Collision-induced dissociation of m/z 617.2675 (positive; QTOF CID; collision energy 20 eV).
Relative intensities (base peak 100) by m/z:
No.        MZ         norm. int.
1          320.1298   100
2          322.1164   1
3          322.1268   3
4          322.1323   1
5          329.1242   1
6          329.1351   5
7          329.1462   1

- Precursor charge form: [2M+Na]+
- Provide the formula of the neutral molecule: C15H23NO3S
- Degrees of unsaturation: 5
